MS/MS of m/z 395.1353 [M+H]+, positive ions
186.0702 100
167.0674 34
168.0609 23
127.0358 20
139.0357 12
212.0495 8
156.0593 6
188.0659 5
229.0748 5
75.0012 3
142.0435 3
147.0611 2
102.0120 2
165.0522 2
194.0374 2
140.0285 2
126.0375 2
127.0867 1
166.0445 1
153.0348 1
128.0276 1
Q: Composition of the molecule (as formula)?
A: C18H20F2N4O2S
Q: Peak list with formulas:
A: 229.0748 C8H13N4O2S+; 167.0674 C10H9F2+; 156.0593 C6H10N3S+; 139.0357 C8H5F2+; 127.0358 C7H5F2+
Q: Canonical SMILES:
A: O=C(Nc1nnc(C2CCOCC2)s1)NC1(c2ccc(F)cc2F)CCC1
Q: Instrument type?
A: Bruker timsTOF Pro 2
Q: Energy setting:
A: 40 eV
Q: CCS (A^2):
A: 194.5
